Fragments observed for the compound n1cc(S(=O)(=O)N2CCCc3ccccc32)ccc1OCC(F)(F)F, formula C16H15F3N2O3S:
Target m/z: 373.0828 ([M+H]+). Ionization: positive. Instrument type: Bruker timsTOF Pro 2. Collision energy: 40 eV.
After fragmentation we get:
117.058 (6), 132.082 (48), 157.034 (4), 158.041 (3, C7H6F2NO+), 177.040 (100), 193.035 (3), 194.043 (5), 242.010 (62, C7H7F3NO3S+)
CCS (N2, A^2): 178.5
